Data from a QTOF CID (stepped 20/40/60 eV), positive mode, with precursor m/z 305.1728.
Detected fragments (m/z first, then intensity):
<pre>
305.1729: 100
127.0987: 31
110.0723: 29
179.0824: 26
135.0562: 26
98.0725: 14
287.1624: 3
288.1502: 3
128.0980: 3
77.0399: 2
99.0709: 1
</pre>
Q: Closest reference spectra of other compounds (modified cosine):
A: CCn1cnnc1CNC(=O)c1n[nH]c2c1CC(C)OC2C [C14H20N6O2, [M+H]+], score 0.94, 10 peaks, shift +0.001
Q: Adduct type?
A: [M+H]+
Q: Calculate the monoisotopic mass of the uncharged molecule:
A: 304.1648
Q: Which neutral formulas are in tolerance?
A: C11H21FN6O3 (-1.3 ppm), C14H20N6O2 (+2.5 ppm), C11H24ClF3N4 (+4.5 ppm), C16H26F2OS (-5.7 ppm), C9H18F2N10 (-9.4 ppm); 23 CHNOPSFCl formulas within 10 ppm
Q: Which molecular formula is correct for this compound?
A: C14H20N6O2
Q: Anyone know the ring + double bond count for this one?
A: 8
Q: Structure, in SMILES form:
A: CC1Cc2c(C(=O)NCc3nnc(C)n3C)n[nH]c2C(C)O1
